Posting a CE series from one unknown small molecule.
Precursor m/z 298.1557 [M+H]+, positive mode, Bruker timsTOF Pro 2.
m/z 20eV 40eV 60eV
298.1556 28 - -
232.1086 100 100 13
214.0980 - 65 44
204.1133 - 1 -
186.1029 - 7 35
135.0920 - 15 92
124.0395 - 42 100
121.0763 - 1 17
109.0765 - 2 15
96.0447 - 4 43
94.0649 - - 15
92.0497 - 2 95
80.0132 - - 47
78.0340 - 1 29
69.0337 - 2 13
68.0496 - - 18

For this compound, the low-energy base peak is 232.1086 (C12H14N3O2+) and the high-energy base peak is 124.0395 (C6H6NO2+).
fragments	232.1086 C12H14N3O2+; 214.0980 C12H12N3O+; 186.1029 C11H12N3+; 135.0920 C8H11N2+; 124.0395 C6H6NO2+; 121.0763 C7H9N2+; 109.0765 C6H9N2+; 96.0447 C5H6NO+
formula	C17H19N3O2
smiles	Cc1cccc(NCCN2C(=O)C3C4C=CC(C4)C3C2=O)n1
name	4-{2-[(6-methylpyridin-2-yl)amino]ethyl}-4-azatricyclo[5.2.1.0,2,6]dec-8-ene-3,5-dione
